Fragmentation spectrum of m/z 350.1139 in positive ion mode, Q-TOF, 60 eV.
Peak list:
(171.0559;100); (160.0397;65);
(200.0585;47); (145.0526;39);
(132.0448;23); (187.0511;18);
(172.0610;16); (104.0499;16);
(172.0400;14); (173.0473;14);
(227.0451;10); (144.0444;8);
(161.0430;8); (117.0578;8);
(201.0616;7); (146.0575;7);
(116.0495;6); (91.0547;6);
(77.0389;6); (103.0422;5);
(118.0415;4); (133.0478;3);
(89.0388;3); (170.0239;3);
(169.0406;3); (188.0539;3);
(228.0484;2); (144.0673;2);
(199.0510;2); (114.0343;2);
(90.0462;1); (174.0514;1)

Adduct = [M+H]+
Neutral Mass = 349.1063
Precursor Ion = C19H16N3O4+
Fragments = 200.0585 C11H8N2O2+; 171.0559 C10H7N2O+; 145.0526 C9H7NO+
Diagnostic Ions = 91.0547 = benzyl/tropylium, 77.0389 = phenyl
Formula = C19H15N3O4
Rdbe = 14
Groups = amide; benzene ring; furan; pyrimidine
Name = N-(benzyloxy)-2-{6-oxo-8-oxa-3,5-diazatricyclo[7.4.0.0,2,7]trideca-1(9),2(7),3,10,12-pentaen-5-yl}acetamide
Smiles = O=C(Cn1cnc2c(oc3ccccc32)c1=O)NOCc1ccccc1
